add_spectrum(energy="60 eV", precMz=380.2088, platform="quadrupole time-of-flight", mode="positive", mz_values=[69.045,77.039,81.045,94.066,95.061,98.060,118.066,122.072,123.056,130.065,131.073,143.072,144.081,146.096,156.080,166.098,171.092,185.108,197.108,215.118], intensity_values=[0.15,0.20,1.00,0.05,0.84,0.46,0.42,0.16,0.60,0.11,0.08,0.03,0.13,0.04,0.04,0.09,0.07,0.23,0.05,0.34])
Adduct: [M+H]+
Precursor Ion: C21H26N5O2+
Diagnostic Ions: 77.039 = phenyl
Formula: C21H25N5O2
Smiles: Cc1nn(-c2ccccc2)c(C)c1C1COCCN1C(=O)CCc1ncc[nH]1
